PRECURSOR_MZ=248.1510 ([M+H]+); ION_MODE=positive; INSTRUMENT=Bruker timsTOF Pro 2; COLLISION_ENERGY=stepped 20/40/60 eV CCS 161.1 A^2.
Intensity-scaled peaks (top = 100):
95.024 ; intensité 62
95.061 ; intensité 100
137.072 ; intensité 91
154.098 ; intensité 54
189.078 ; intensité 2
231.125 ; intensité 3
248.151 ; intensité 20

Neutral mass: 247.1433. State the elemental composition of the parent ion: C12H18N5O+. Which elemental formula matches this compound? C12H17N5O. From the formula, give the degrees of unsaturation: 7. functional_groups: amide, imidazole, pyrazole. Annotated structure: CC(NC(=O)c1ccn(C(C)C)n1)c1ncc[nH]1.
